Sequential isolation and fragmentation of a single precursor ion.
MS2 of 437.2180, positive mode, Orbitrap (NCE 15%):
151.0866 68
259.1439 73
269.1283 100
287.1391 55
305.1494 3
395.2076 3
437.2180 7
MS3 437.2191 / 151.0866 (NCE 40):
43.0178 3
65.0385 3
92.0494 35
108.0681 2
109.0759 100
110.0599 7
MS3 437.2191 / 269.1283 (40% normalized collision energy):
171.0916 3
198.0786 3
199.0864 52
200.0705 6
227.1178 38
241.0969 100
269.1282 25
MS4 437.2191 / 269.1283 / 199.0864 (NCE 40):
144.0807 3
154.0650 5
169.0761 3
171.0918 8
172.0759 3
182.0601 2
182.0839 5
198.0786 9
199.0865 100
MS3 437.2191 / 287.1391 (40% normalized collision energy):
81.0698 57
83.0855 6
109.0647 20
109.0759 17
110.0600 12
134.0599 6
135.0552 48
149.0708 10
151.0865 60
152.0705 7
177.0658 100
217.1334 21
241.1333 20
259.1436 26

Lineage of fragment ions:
C24H29N4O4+, minus C16H18N2O3 gives C8H11N2O+
C24H29N4O4+, minus C8H12N2O2 gives C16H17N2O2+, minus C4H6O gives C12H11N2O+
C24H29N4O4+, minus C8H10N2O gives C16H19N2O3+
{"adduct": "[M+H]+", "formula": "C24H28N4O4", "smiles": "CC(=O)Nc1cccc(NC(=O)C2CCC(C(=O)Nc3cccc(NC(C)=O)c3)CC2)c1", "name": "N,N'-bis[3-(acetylamino)phenyl]cyclohexane-1,4-dicarboxamide"}
